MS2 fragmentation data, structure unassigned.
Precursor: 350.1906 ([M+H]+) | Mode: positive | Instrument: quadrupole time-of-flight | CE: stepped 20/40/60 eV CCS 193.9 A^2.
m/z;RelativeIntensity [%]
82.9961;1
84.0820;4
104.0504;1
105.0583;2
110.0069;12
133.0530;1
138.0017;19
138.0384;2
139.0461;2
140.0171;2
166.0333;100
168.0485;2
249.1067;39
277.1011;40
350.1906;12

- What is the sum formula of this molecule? C18H27N3O2S
- Structure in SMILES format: CCSc1ccc(C(=O)N2CCCCC2C(=O)NC(C)(C)C)cn1
- Annotated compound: N-tert-butyl-1-[6-(ethylsulfanyl)pyridine-3-carbonyl]piperidine-2-carboxamide
